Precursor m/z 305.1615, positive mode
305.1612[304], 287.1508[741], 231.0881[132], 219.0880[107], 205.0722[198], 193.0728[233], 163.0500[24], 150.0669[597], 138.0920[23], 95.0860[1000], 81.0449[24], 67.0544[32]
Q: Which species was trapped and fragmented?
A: [M+H]+
Q: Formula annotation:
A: C15H20N4O3
Q: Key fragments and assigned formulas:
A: 287.1508 C15H19N4O2+, 150.0669 C7H8N3O+, 95.0860 C7H11+
Q: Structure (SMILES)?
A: CC1(C)CCC(CNC(=O)c2cc(Cn3cccn3)on2)O1
Q: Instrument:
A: Bruker timsTOF Pro 2
Q: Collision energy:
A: 20 eV
Q: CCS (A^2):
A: 176.5
